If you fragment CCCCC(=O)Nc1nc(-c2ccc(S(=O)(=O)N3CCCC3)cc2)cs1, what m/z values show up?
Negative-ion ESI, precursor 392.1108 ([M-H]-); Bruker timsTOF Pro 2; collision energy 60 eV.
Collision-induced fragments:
125.072 999
158.007 131
159.002 61
173.018 267
174.026 826
189.013 349
201.012 65
258.084 768
